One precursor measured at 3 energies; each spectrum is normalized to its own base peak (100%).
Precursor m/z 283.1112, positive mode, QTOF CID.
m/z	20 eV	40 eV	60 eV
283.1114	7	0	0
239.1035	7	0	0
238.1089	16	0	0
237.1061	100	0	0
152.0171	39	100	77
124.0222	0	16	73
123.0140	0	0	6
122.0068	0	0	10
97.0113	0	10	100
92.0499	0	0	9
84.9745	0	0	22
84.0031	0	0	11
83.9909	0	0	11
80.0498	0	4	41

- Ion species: [M+H]+
- Which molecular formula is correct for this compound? C13H18N2O3S
- SMILES: C(=O)(NC(C)(CCC)C(=O)O)c1csc(C2CC2)n1
- Compound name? 2-[(2-cyclopropyl-1,3-thiazol-4-yl)formamido]-2-methylpentanoic acid
